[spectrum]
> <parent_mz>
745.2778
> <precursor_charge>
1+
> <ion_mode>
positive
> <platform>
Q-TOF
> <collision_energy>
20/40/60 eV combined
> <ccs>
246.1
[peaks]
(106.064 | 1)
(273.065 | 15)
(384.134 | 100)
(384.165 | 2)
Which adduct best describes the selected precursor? [2M+Na]+. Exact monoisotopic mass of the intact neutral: 361.1438. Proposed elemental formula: C18H20FN3O4. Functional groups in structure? carboxylic acid; amide; benzene ring; piperidine; aryl fluoride. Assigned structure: Cc1ccc(-c2noc(CCC(=O)N3CCCCC3C(=O)O)n2)cc1F.
